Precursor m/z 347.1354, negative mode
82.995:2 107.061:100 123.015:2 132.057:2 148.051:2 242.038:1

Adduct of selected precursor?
[M-H]-
Molecule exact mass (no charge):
348.1420
MolecularFormula:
C17H21FN4OS
Anyone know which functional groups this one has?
amide, tertiary amine, pyrrolidine, thiophene, pyrimidine
What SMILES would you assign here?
Cc1ncc(C(=O)NCC2CC(F)CN2Cc2cccs2)c(C)n1
Which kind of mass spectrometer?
Bruker timsTOF Pro 2
Energy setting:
60 eV
Collision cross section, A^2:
197.0
